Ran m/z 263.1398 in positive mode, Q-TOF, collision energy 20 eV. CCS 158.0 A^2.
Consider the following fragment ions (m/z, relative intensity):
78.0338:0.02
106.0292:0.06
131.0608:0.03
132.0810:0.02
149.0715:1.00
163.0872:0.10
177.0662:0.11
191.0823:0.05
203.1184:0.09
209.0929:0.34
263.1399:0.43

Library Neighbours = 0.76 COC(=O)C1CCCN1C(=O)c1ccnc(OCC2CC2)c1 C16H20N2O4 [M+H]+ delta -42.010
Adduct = [M+H]+
Formula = C14H18N2O3
Precursor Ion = C14H19N2O3+
Fragments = 209.0929 C10H13N2O3+; 177.0662 C9H9N2O2+; 149.0715 C8H9N2O+
Smiles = COC(=O)C(C)N(C(=O)c1ccccn1)C1CCC1
Name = methyl 2-[N-cyclobutyl-1-(pyridin-2-yl)formamido]propanoate
